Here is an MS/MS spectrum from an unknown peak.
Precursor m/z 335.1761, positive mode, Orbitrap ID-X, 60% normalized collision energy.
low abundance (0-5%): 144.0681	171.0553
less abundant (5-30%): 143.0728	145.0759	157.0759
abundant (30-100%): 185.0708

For [M+H]+ the neutral molecule weighs 335.1761 - 1.0073 = 334.1688.
Accurate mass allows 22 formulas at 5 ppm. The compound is C21H22N2O2 (+2.1 ppm, 12 rings plus double bonds).
Interpretation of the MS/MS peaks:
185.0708 C11H9N2O+, loss of C10H14O
157.0759 C10H9N2+, loss of C11H14O2
145.0759 C9H9N2+, loss of C12H14O2
144.0681 C9H8N2+, loss of C12H15O2
143.0728 C10H9N+, loss of C11H14NO2
Substructures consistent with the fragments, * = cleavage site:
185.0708 *CC(=O)Nc1cccc2ncccc12
145.0759 *Nc1cccc2ncccc12
144.0681 *Nc1cccc2ncccc12
Answer: 2-(4-tert-butylphenoxy)-N-(5-quinolinyl)acetamide; C21H22N2O2; CC(C)(C)c1ccc(OCC(=O)Nc2cccc3ncccc23)cc1
